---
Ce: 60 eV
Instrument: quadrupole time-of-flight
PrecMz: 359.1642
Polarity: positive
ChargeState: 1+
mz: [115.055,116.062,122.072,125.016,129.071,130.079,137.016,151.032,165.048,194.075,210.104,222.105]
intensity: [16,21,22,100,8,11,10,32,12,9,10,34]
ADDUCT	[M+H]+
FORMULA	C19H23ClN4O
PRECURSOR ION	C19H24ClN4O+
FRAGMENTS	222.105 C13H17ClN+, 151.032 C9H8Cl+, 125.016 C7H6Cl+
DIAGNOSTIC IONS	125.016 = chlorobenzyl
GROUPS	amide; benzene ring; piperidine; aryl chloride
SMILES	N1(C(=O)C2CCc3nncn3C2)CCC(C)(c2ccc(Cl)cc2)CC1
